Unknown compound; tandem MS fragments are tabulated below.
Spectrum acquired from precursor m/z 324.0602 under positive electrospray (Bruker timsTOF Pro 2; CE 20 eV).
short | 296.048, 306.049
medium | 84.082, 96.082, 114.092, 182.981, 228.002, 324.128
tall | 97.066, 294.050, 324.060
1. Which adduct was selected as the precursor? [M+H-H2O]+
2. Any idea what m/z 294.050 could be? C14H17BrNO+
3. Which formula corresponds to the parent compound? C15H20BrNO3
4. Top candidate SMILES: O=C(CCc1ccc(Br)cc1)NCC1(O)CCOCC1
